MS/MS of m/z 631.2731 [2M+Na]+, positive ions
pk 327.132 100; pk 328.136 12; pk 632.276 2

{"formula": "C16H20N2O4", "precursor_ion": "C32H40N4NaO8+", "instrument": "Bruker timsTOF Pro 2", "collision_energy": "20 eV", "ccs": "246.0"}
